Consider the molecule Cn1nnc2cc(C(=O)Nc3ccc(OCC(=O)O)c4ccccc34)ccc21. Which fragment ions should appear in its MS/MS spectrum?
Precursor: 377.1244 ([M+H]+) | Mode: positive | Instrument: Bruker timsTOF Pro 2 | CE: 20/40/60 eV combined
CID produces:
high: 104.050, 132.045, 160.051, 377.125
mid: 77.039, 117.021, 133.064, 331.120
